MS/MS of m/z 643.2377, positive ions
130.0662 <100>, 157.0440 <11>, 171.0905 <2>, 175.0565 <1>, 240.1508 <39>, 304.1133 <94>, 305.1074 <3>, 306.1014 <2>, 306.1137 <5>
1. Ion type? [2M+H]+
2. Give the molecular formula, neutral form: C15H19N3O3S
3. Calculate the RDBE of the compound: 8
4. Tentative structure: CC(C)n1cnc(S(=O)(=O)Nc2ccccc2C=CCO)c1
5. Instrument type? Bruker timsTOF Pro 2
6. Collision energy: 40 eV
7. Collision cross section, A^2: 238.9
